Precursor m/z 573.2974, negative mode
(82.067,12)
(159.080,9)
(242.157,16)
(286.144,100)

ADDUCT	[2M-H]-
FORMULA	C17H21NO3
FRAGMENTS	286.144 C17H20NO3-; 242.157 C16H20NO-; 159.080 C11H11O-; 82.067 C5H8N-
SMILES	Cc1c(CN(C)C(C(=O)O)C2CC2)oc2c(C)cccc12
INSTRUMENT	Bruker timsTOF Pro 2
COLLISION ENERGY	40 eV
CCS	244.5
